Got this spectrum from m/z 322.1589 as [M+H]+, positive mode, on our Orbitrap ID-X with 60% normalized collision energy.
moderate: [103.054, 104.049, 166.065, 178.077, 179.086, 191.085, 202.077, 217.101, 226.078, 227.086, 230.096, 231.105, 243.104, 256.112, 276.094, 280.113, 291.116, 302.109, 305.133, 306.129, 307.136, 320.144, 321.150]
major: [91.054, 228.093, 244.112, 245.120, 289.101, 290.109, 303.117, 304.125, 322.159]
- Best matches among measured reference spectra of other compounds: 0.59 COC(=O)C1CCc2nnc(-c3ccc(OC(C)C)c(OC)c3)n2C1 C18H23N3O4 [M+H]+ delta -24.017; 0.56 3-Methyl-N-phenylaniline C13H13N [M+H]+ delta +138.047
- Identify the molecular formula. C24H19N
- Observed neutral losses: H3N (ammonia) to 305.133; C6H6 (benzene) to 244.112
- How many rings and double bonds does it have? 16
- What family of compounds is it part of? Benzene and substituted derivatives
- Structure, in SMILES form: Nc1c(-c2ccccc2)cc(-c2ccccc2)cc1-c1ccccc1
- Substance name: 2,4,6-Triphenylaniline
